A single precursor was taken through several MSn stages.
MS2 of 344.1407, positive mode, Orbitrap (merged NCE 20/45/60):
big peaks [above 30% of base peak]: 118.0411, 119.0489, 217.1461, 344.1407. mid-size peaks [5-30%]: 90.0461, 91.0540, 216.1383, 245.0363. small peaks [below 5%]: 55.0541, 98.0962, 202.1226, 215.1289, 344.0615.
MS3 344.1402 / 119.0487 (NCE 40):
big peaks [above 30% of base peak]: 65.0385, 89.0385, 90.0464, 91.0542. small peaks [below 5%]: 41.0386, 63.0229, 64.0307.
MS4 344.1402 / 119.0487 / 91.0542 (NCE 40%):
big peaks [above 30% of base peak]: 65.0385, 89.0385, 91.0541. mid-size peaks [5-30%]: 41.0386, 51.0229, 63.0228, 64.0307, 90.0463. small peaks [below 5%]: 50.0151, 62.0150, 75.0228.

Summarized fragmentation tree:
C20H23ClNO2+, minus C12H16ClNO gives C8H7O+, minus CO gives C7H7+
Which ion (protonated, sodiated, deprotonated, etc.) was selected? [M+H]+. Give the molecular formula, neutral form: C20H22ClNO2. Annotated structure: CC1CCCCN1C(=O)c1cccc(COc2ccccc2Cl)c1.
